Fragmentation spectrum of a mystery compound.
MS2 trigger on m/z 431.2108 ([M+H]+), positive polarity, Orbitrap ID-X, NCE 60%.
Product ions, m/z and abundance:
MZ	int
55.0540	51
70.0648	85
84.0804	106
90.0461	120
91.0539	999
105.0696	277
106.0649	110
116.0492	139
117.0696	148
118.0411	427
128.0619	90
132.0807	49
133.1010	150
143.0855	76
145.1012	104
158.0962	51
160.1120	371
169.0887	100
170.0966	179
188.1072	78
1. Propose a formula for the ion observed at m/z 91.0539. C7H7+
2. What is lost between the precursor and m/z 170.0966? C10H19N3O3S
3. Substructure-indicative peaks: 91.0539 = benzyl/tropylium; 84.0804 = tetrahydropyridinium (piperidine type)
4. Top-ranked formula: C22H30N4O3S
5. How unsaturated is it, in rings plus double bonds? 10
6. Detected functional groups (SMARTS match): amide; sulfonamide; benzene ring; piperidine; pyrazole
7. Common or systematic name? N-(CYCLOPROPYLMETHYL)-4-{[3,5-DIMETHYL-4-(PIPERIDINE-1-SULFONYL)-1H-PYRAZOL-1-YL]METHYL}BENZAMIDE
8. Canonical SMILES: Cc1nn(Cc2ccc(C(=O)NCC3CC3)cc2)c(C)c1S(=O)(=O)N1CCCCC1
